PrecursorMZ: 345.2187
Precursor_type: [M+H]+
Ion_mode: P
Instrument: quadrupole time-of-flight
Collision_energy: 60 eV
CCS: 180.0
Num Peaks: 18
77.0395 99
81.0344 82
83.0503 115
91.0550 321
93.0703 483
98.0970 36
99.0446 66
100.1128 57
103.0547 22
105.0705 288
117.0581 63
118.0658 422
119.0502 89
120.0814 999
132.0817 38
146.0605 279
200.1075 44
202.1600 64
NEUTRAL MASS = 344.2100
PRECURSOR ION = C20H29N2O3+
FRAGMENTS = 120.0814 C8H10N+, 118.0658 C8H8N+, 93.0703 C7H9+
DIAGNOSTIC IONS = 91.0550 = benzyl/tropylium, 77.0395 = phenyl
FORMULA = C20H28N2O3
RDBE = 8
GROUPS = carboxylic acid, amide, tertiary amine, benzene ring, piperidine
SMILES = c1cccc(CN2CCCCC2C)c1CNC(=O)C1(C(=O)O)CCC1
